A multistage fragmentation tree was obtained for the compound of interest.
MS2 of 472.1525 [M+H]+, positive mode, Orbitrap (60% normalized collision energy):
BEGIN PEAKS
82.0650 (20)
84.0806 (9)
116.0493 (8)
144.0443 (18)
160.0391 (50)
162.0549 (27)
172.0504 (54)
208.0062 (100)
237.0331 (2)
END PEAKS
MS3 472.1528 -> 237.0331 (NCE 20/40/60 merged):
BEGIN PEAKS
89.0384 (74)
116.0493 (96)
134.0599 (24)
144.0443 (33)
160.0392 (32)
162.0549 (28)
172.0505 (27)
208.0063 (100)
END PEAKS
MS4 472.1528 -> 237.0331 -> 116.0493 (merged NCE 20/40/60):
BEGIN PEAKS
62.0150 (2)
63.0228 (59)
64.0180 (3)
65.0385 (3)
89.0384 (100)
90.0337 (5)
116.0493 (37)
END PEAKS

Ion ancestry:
C23H26N3O6S+ -(C13H17NO3)-> C10H9N2O3S+ -(C2H3NO3S)-> C8H6N+
Question: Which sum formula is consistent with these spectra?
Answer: C23H25N3O6S
Question: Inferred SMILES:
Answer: COc1ccc(NC(=O)C2CCN(S(=O)(=O)c3ccc4[nH]c(=O)ccc4c3)CC2)c(OC)c1
